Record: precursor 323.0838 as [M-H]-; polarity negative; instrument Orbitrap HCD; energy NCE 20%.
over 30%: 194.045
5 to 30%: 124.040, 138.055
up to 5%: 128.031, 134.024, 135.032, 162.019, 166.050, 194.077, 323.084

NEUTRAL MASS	324.0922
FORMULA	C15H14F2N2O4
PRECURSOR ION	C15H13F2N2O4-
FRAGMENTS	194.045 C9H8NO4-, 138.055 C7H8NO2-, 128.031 C6H4F2N-, 124.040 C6H6NO2-
RDBE	9
SMILES	COc1cn(CC(=O)Nc2ccc(F)cc2F)c(CO)cc1=O
